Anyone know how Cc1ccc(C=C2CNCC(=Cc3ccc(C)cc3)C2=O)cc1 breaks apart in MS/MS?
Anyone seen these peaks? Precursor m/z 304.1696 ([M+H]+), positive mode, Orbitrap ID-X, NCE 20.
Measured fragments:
105.0698;100% 304.1698;54% 195.1168;46% 259.1482;37% 120.0807;35%
174.0915;26% 145.0648;25% 212.1072;24% 131.0855;23% 143.0855;17%
157.0648;17% 119.0490;17% 169.1011;16% 276.1749;16% 199.0993;16%
287.1431;13% 200.1071;13% 269.1326;10% 172.0757;10% 167.0856;10%
